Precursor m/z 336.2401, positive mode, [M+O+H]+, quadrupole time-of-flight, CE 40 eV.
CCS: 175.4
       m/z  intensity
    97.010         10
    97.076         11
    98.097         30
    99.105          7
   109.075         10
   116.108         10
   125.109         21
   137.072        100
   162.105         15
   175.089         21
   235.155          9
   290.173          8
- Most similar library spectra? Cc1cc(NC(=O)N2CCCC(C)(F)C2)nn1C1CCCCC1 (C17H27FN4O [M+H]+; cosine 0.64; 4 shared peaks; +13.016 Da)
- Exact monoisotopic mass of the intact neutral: 319.2372
- Formula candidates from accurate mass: C17H29N5O (+2.2 ppm), C16H33NO5 (+6.4 ppm), C14H33N5OS (-8.4 ppm); 7 CHNOPSFCl formulas within 10 ppm
- Molecular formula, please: C17H29N5O
- The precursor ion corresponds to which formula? C17H30N5O2+
- Can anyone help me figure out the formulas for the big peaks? 175.089 C10H11N2O+; 162.105 C9H12N3+; 137.072 C7H9N2O+; 125.109 C7H13N2+; 99.105 C6H13N+; 98.097 C6H12N+; 97.076 C5H9N2+
- Identify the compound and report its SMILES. COc1ncc(CN2CCN(C3CCCN(C)C3)CC2)c(C)n1
